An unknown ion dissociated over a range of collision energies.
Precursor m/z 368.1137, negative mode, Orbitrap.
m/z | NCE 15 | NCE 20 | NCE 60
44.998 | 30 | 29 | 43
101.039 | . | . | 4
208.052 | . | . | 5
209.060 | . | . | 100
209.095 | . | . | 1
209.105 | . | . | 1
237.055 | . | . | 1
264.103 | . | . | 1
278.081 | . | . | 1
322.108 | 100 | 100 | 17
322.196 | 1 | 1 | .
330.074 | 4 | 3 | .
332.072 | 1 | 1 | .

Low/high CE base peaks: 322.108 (C19H16NO4-) / 209.060 (C14H9O2-).
Adduct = [M+HCOO]-
Formula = C19H17NO4
Class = Phenylpropanoids and polyketides > 2-arylbenzofuran flavonoids
Smiles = O=C(c1c(-c2ccccc2)oc2ccc(O)cc12)N1CCOCC1
